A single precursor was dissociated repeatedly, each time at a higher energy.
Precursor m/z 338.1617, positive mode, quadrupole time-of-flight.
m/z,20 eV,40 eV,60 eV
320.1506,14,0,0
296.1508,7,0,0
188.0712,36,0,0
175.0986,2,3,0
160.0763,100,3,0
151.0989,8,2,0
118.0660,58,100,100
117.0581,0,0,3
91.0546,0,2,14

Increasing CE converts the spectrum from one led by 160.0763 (C10H10NO+) to one led by 118.0660 (C8H8N+).
{"adduct": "[M+H]+", "fragments": "320.1506 C18H18N5O+, 188.0712 C11H10NO2+, 160.0763 C10H10NO+, 118.0660 C8H8N+, 91.0546 C7H7+", "formula": "C18H19N5O2", "smiles": "CC(=O)N1c2ccccc2CC1C(=O)Nc1cc(C)n(CCC#N)n1", "name": "(2S)-1-acetyl-N-[1-(2-cyanoethyl)-5-methyl-1H-pyrazol-3-yl]-2,3-dihydro-1H-indole-2-carboxamide"}
